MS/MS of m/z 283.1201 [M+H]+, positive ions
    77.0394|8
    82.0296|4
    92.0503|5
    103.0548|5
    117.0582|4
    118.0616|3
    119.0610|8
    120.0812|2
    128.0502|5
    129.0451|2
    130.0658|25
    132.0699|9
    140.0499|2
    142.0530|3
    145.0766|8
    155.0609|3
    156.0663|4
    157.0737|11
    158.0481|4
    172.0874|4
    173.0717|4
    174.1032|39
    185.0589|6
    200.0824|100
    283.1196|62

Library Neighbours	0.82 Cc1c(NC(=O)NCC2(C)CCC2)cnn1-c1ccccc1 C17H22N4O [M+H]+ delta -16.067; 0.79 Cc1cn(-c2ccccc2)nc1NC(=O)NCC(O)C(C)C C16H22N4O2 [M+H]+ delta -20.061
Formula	C15H14N4O2
Fragments	200.0824 C11H10N3O+; 174.1032 C10H12N3+; 77.0394 C6H5+
Smiles	n1(-c2ccccc2)ncc(C)c1NC(=O)Cc1ccon1
Name	N-(4-methyl-1-phenyl-1H-pyrazol-5-yl)-2-(1,2-oxazol-3-yl)acetamide
Instrument	Bruker timsTOF Pro 2
Collision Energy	20/40/60 eV combined
Ccs	161.8
